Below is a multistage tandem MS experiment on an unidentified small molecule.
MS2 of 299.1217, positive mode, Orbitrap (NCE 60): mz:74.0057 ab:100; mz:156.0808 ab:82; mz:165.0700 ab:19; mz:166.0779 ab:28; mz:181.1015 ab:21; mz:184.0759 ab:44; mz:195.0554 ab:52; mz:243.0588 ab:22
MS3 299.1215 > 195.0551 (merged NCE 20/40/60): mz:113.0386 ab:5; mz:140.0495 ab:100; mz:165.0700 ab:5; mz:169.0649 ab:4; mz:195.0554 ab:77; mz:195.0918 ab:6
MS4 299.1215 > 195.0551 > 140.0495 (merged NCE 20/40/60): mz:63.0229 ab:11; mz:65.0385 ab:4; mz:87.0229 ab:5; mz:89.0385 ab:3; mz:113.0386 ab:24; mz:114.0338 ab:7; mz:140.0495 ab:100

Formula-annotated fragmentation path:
C17H19N2OS+ -(C5H12S)-> C12H7N2O+ -(C2HNO)-> C10H6N+
- What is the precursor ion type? [M+H]+
- Which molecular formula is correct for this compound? C17H18N2OS
- SMILES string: c12[nH]c(SC)nc(=O)c1C1(CCCC1)Cc1ccccc1-2
